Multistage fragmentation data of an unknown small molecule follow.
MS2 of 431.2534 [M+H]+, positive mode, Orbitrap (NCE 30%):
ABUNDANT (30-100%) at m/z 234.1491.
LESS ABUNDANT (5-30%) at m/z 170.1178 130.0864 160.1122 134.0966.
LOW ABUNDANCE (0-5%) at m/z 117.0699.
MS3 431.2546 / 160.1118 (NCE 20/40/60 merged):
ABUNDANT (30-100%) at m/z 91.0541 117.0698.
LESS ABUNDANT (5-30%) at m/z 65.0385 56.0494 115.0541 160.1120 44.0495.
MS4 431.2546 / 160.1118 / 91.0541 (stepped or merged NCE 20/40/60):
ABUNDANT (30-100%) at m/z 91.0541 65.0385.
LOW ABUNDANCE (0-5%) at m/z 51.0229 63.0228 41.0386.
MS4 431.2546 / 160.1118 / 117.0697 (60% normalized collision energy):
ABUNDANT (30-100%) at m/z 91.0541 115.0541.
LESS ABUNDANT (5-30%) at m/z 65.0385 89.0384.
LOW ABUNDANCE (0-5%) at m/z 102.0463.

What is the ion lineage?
C24H35N2O5+, minus C13H21NO5 gives C11H14N+, minus C4H7N gives C7H7+
C24H35N2O5+, minus C13H21NO5 gives C11H14N+, minus C2H5N gives C9H9+
formula: C24H34N2O5
class: Amino acids, peptides, and analogues
smiles: CCOC(=O)C(CCc1ccccc1)NC(C)C(=O)N1C(C(=O)O)CC2CCCCC21
name: trandolapril
